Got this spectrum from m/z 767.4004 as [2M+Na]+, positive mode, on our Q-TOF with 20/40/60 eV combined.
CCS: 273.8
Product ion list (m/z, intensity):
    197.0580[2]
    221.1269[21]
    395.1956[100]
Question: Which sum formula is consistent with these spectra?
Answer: C21H28N2O4
Question: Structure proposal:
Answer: O=C(c1cc2c(cc1O)CCCC2)N1CCCC(C(=O)N2CCOCC2)C1
